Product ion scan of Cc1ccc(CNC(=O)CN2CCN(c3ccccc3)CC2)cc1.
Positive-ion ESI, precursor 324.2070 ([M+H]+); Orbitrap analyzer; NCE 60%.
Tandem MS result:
FAINT [≤ 5 %]: 120.081, 103.054, 95.049, 77.038 | MODERATE [5–30 %]: 175.123, 160.099, 79.054, 42.034 | INTENSE [> 30 %]: 132.081, 105.070, 104.049, 70.065
